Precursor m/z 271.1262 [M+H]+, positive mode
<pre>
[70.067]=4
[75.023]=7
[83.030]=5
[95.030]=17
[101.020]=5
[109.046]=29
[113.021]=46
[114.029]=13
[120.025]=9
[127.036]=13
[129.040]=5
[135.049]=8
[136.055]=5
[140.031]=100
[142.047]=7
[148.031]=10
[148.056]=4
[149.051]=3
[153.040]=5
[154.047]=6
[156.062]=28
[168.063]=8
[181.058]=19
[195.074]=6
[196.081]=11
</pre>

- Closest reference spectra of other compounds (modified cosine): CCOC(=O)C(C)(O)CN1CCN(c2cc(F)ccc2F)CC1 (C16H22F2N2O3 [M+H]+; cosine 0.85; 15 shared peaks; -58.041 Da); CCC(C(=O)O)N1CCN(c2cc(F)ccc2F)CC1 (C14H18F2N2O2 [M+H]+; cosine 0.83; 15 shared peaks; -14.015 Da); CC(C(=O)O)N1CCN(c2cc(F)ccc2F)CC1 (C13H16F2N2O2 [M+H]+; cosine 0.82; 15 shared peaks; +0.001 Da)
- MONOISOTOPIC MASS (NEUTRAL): 270.1180
- Possible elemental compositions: C15H20ClFO (+0.9 ppm), C14H20FO2P (+1.6 ppm), C8H22N4O2S2 (+1.9 ppm), C13H16F2N2O2 (+3.5 ppm), C10H23ClN2O2S (+7.6 ppm); 22 CHNOPSFCl formulas within 10 ppm
- So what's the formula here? C13H16F2N2O2
- Give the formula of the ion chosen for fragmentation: C13H17F2N2O2+
- Which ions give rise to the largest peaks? 181.058 C9H7F2N2+, 156.062 C8H8F2N+, 140.031 C7H4F2N+, 127.036 C7H5F2+, 113.021 C6H3F2+
- SMILES: O=C(O)CCN1CCN(c2cc(F)ccc2F)CC1
- Which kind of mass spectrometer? Bruker timsTOF Pro 2
- CE: 60 eV
- Collision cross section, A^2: 160.1
